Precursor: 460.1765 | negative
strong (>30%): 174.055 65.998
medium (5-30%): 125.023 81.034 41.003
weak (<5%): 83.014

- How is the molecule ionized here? [M-H]-
- Which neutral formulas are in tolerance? C27H27NO6 (-0.1 ppm), C15H27F4N7O3S (+1.2 ppm), C13H32N7O7PS (+3.5 ppm), C12H25F6N7O5 (+3.6 ppm); 95 CHNOPSFCl formulas within 5 ppm
- Which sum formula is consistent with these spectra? C27H27NO6
- Proposed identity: benzyl 2-amino-4-(2-butoxyphenyl)-7-methyl-5-oxo-4H,5H-pyrano[4,3-b]pyran-3-carboxylate
- Deduced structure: CCCCOc1ccccc1C1C(C(=O)OCc2ccccc2)=C(N)Oc2cc(C)oc(=O)c21
- Instrument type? Orbitrap ID-X, MSn scans merged into one pseudo-MS2
- Energy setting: stepped or merged NCE 15/20/40/60
